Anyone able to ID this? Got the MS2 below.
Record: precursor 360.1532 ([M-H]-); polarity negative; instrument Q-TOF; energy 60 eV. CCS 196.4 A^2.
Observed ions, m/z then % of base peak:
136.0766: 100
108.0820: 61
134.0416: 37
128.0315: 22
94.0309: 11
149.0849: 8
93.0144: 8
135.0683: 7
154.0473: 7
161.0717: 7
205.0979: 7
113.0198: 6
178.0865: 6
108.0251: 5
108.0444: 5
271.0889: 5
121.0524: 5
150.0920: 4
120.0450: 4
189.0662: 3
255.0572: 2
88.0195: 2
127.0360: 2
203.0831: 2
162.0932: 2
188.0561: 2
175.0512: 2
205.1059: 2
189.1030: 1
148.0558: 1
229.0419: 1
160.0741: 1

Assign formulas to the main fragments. 136.0766 C8H10NO-, 134.0416 C8H5FN-, 108.0820 C7H10N-. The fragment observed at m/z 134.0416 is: C8H5FN-. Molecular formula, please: C19H21F2N3O2. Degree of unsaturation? 10. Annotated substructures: amide, aniline nitrogen, benzene ring, pyridine, piperazine, aryl fluoride. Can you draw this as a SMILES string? CC(C)c1cc(C(=O)N2CCN(c3cc(F)ccc3F)CC2)cc(O)n1.
